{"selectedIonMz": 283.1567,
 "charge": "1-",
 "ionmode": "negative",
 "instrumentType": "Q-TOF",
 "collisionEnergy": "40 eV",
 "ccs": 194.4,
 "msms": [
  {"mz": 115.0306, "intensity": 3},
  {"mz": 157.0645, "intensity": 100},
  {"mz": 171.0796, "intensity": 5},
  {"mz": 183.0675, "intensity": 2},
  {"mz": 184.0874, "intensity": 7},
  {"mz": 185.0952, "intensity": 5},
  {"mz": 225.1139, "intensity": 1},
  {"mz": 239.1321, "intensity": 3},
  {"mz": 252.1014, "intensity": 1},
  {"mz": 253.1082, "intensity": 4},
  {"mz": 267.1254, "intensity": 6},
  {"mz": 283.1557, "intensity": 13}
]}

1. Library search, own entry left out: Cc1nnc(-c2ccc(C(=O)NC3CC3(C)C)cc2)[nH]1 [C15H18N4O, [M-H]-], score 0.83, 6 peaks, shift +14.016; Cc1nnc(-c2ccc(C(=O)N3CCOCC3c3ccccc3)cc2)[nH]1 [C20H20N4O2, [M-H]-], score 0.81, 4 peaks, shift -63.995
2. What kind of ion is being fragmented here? [M-H]-
3. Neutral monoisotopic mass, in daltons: 284.1637
4. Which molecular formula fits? C16H20N4O
5. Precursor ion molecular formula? C16H19N4O-
6. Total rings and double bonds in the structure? 9
7. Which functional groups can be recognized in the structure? amide; benzene ring
8. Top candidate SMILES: Cc1nnc(-c2ccc(C(=O)NC3(C(C)C)CC3)cc2)[nH]1
